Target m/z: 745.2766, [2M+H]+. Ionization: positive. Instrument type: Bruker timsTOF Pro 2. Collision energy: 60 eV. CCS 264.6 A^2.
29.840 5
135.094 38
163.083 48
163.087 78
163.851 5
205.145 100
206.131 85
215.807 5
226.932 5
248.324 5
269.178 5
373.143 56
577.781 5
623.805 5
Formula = C19H21ClN4O2
Precursor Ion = C38H43Cl2N8O4+
Fragments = 373.143 C19H22ClN4O2+; 205.145 C11H17N4+; 163.087 C9H11N2O+
Groups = amide; lactam; benzene ring; piperazine; pyrazole; aryl chloride
Smiles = O=C1NCCN(C(=O)Cc2n[nH]c3c2CCCC3)C1c1ccccc1Cl
Name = 3-(2-chlorophenyl)-4-[2-(4,5,6,7-tetrahydro-1H-indazol-3-yl)acetyl]piperazin-2-one
